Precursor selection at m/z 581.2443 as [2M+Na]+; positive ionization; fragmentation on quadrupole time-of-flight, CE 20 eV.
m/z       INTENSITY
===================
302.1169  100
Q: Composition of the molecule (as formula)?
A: C15H18FNO3
